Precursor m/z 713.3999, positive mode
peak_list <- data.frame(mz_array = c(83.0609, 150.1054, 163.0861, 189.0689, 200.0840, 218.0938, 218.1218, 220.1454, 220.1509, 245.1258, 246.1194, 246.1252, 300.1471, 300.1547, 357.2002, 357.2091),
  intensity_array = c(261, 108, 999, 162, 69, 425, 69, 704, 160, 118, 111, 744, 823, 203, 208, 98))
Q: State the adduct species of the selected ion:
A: [2M+H]+
Q: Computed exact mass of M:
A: 356.1961
Q: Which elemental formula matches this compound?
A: C18H24N6O2
Q: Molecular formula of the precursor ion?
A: C36H49N12O4+
Q: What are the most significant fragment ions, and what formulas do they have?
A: 300.1471 C15H18N5O2+; 246.1252 C13H16N3O2+; 220.1454 C12H18N3O+; 218.0938 C11H12N3O2+; 163.0861 C9H11N2O+
Q: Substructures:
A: amide, lactam, imidazole, pyrazole
Q: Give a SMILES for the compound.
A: Cc1c(NC(=O)C2CCC(=O)N(C3CC3)C2c2nccn2C)cnn1C
Q: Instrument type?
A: Bruker timsTOF Pro 2
Q: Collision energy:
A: 60 eV
Q: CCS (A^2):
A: 258.1
